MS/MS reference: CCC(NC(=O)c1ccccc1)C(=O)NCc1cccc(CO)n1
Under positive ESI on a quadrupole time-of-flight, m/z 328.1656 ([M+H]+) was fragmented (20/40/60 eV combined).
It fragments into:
77.0394 | 340 "C6H5+",
79.0550 | 44 "C6H7+",
80.0503 | 33 "C5H6N+",
92.0500 | 22 "C6H6N+",
93.0577 | 39 "C6H7N+",
94.0653 | 31 "C6H8N+",
105.0339 | 1000 "C7H5O+",
121.0765 | 175 "C7H9N2+",
122.0606 | 80 "C7H8NO+",
139.0872 | 993 "C7H11N2O+",
162.0918 | 261 "C10H12NO+",
190.0867 | 88 "C11H12NO2+",
310.1556 | 79 "C18H20N3O2+",
328.1660 | 152 "C18H22N3O3+"
Collision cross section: 176.3
